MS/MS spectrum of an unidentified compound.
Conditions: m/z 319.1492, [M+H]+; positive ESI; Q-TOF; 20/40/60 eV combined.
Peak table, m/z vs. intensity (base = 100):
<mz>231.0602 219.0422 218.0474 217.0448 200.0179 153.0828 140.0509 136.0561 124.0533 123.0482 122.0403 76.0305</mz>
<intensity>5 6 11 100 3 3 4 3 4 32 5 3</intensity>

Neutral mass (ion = [M+H]+): 319.1492 - 1.0073 = 318.1419 Da.
44 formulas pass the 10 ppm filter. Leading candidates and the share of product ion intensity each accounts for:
C15H27O3PS +0.2 ppm, 89%
C14H23FN2O3S +1.8 ppm, 91%
C17H22N2O2S +5.4 ppm, 91%
Tied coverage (C14H23FN2O3S / C17H22N2O2S). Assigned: C14H23FN2O3S | +1.8 ppm | RDBE 4
With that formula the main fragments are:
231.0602 C9H12FN2O2S+, loss of C5H12O
217.0448 C8H10FN2O2S+, loss of C6H14O
122.0403 C7H5FN+, loss of C7H19NO3S
76.0305 C6H4+, loss of C8H20FN2O3S
Q: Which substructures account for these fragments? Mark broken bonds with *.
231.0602 *C(*)CNc1ccc(S(=O)(=O)NC)cc1F
217.0448 *CNc1ccc(S(=O)(=O)NC)cc1F
122.0403 *CNc1ccc(*)cc1F
The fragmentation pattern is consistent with CNS(=O)(=O)c1ccc(NCC(OC)C(C)(C)C)c(F)c1, formula C14H23FN2O3S.
